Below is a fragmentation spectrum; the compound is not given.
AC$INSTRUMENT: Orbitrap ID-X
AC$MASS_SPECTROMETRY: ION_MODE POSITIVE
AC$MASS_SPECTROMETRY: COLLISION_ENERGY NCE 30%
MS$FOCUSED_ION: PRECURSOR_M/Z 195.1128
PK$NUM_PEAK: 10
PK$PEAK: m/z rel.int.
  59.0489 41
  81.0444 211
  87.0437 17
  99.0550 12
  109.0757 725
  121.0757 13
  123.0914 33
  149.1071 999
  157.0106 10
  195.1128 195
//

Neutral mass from [M+H]+: 195.1128 - 1.0073 = 194.1055 Da.
Note: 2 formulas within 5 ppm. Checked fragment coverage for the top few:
C10H14N2O2 0.0 ppm, 100%
C5H15ClN6 +4.4 ppm, 0%
Under C10H14N2O2, m/z 149.1071 reads as C9H13N2+; under C5H15ClN6 it has no valid formula.
Fragment-based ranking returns C10H14N2O2; error = 0.0 ppm, RDBE = 5.
MS2 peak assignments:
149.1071 C9H13N2+, loss of formic acid (or H2O + CO) (CH2O2)
123.0914 C7H11N2+, loss of C3H4O2
109.0757 C6H9N2+, loss of C4H6O2
81.0444 C4H5N2+, loss of C6H10O2
59.0489 C3H7O+, loss of C7H8N2O
Verdict: CC(C)(C(=O)O)n1ccc(C2CC2)n1 (formula C10H14N2O2).
